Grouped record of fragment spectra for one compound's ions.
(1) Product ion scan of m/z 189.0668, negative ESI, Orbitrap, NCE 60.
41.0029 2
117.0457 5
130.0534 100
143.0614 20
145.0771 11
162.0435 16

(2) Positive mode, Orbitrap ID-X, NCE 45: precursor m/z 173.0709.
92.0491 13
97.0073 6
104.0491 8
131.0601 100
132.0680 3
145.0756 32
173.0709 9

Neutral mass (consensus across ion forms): 190.0741 from 189.0668 as [M-H]-, 190.0742 from 173.0709 as [M+H-H2O]+
FORMULA	C10H10N2O2
FRAGMENTS	from the [M-H]- precursor, 145.0771 C9H9N2-; 143.0614 C9H7N2-; 130.0534 C8H6N2-; 117.0457 C7H5N2-
SMILES	[nH]1c(CCC(=O)O)nc2ccccc12
NAME	Procodazole
